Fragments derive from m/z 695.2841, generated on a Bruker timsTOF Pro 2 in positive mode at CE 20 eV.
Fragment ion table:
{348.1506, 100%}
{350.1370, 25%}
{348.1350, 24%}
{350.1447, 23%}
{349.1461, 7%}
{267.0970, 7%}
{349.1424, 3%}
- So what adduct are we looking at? [2M+H]+
- Elemental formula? C18H22ClN3O2
- formula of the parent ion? C36H45Cl2N6O4+
